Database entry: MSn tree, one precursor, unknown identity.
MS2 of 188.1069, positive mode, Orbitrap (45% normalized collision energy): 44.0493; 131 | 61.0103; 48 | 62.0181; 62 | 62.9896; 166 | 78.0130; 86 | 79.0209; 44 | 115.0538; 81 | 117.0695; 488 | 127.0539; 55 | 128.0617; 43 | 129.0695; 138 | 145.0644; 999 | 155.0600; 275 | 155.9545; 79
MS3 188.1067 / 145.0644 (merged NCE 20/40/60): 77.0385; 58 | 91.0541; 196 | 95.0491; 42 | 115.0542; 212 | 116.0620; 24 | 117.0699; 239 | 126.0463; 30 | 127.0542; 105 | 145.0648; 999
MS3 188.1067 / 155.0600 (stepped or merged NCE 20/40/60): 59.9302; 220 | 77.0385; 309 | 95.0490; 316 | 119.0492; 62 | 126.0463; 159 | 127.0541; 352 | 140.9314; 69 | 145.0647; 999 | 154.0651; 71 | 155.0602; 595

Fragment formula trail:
C12H14NO+, minus C2H5N gives C10H9O+
- How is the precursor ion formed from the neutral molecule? [M+H-H2O]+
- Identify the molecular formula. C12H15NO2
- Annotated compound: 1-methyl-4-phenylpyrrolidine-3-carboxylic acid
- Propose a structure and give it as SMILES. CN1CC(C(=O)O)C(c2ccccc2)C1
